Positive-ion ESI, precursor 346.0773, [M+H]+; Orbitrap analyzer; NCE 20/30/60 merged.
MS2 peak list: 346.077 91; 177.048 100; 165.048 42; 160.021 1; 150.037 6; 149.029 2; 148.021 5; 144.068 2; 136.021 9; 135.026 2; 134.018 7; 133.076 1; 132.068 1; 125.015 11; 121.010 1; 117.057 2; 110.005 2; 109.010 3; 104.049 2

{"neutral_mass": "345.0703", "precursor_ion": "C17H17ClN3OS+", "diagnostic_ions": "125.015 = chlorobenzyl", "formula": "C17H16ClN3OS", "rdbe": "11", "groups": "amide; benzene ring; thiophene; pyrazole; aryl chloride", "smiles": "Cn1nc(-c2cccs2)cc1CNC(=O)Cc1ccccc1Cl"}
